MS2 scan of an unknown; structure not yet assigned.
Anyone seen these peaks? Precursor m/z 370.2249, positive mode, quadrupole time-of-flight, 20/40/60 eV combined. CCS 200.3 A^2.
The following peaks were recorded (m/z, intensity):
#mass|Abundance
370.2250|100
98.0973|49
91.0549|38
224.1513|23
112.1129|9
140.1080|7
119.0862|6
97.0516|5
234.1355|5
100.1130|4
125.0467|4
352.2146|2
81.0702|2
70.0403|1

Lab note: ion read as [M+H]+, so M = 370.2249 - 1.0073 = 369.2176 Da.
Got 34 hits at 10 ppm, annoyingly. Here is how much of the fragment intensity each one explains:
C17H28FN5O3 0.0 ppm, 100%
C20H27N5O2 +3.1 ppm, 100%
C20H35NOS2 +4.4 ppm, 96%
C15H28ClN9 +5.4 ppm, 94%
C17H31N5O2S -6.0 ppm, 99%
Result: C20H27N5O2 (+3.1 ppm, RDBE 10). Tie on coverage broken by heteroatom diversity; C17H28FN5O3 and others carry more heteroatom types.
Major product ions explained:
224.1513 C10H18N5O+, loss of C10H10O
140.1080 C8H14NO+, loss of C12H14N4O
112.1129 C7H14N+, loss of C13H14N4O2
98.0973 C6H12N+, loss of C14H16N4O2
91.0549 C7H7+, loss of C13H21N5O2; benzyl/tropylium
Bond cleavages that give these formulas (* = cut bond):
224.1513 *Nc1ncn(CC(=O)N2CCCCCC2)n1
140.1080 *CC(=O)N1CCCCCC1
98.0973 *N1CCCCCC1
91.0549 *C(*)c1ccccc1
Everything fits CCC(C(=O)Nc1ncn(CC(=O)N2CCCCCC2)n1)c1ccccc1, a C20H27N5O2 molecule.
